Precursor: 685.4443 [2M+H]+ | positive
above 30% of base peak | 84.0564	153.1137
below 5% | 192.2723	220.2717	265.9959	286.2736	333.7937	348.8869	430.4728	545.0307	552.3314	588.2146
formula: C18H26N6O
fragments: 153.1137 C7H13N4+; 84.0564 C3H6N3+
smiles: CC(C)Nc1cccc(CNC(=O)N2CCCC2c2nncn2C)c1
instrument: Bruker timsTOF Pro 2
collision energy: 60 eV
ccs: 263.9
